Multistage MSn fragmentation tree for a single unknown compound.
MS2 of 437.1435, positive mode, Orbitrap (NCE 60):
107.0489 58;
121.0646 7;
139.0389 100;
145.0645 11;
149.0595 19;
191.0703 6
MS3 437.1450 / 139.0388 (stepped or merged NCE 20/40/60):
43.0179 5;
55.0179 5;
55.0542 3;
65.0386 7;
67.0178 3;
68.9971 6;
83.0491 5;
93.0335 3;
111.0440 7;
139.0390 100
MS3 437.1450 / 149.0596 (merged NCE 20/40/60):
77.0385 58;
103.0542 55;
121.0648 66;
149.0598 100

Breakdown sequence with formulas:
C21H25O10+, minus C14H18O7 gives C7H7O3+
C21H25O10+, minus C12H16O8 gives C9H9O2+
Question: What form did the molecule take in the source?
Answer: [M+H]+
Question: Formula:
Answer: C21H24O10
Question: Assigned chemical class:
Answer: Flavonoids / Flavonoid glycosides
Question: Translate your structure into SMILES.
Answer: OCC1OC(Oc2cc(O)c3c(c2)OC(c2ccc(O)cc2)C(O)C3)C(O)C(O)C1O
Question: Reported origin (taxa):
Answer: Wisteria floribunda
